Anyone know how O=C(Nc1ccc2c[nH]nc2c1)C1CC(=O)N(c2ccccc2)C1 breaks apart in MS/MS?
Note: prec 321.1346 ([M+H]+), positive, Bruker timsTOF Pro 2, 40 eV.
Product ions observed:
s, > 30 %: [106.066 [C7H8N+] 188.083 [C10H10N3O+]]
m, 5–30 %: [134.072 [C7H8N3+] 77.039 [C6H5+] 216.076 [C11H10N3O2+] 160.076 [C10H10NO+]]
w, ≤ 5 %: [79.055 [C6H7+] 135.056 170.072 [C10H8N3+] 146.072 [C8H8N3+]]
Ion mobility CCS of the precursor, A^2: 185.1
